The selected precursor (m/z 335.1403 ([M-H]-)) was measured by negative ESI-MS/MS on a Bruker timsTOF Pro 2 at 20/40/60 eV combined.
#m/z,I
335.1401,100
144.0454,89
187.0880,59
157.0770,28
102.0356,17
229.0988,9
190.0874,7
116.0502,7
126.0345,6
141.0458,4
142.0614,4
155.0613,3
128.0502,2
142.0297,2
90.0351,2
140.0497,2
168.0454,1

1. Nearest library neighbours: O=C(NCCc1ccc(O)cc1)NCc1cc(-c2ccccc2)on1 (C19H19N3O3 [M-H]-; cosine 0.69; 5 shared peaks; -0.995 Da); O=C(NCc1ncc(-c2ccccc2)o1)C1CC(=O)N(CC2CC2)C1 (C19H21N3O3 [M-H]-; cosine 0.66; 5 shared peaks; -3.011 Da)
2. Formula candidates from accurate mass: C20H20N2O3 (+0.5 ppm), C8H20F4N8S (+2.4 ppm), C14H21N6O2P (+3.6 ppm), C17H30Cl2S (+9.1 ppm), C17H24N2O3S (-9.5 ppm); 54 CHNOPSFCl formulas within 10 ppm
3. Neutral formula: C20H20N2O3
4. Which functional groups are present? amide; phenol; nitrile; benzene ring; morpholine
5. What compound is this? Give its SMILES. C(Cc1ccc(O)cc1)C(=O)N1CCOC(c2cccc(C#N)c2)C1
